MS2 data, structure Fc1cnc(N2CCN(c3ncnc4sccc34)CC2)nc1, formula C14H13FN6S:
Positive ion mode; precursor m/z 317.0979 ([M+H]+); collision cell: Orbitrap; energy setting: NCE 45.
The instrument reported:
peak_list:
  178.0433: 100
  166.0774: 38
  140.0616: 25
  317.0986: 18
  151.0322: 9
  204.0591: 4
  167.0728: 4
  91.0539: 2
  44.0494: 2
